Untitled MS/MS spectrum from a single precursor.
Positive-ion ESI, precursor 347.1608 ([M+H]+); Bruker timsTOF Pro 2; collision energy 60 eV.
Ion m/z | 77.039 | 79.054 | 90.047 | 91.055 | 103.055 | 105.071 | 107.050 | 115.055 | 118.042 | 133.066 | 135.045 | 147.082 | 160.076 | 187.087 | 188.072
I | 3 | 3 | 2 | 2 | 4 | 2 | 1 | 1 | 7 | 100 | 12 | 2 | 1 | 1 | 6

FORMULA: C18H22N2O5
SMILES: COC(=O)C(C)(C)NC(=O)CCc1ncc(-c2ccc(OC)cc2)o1
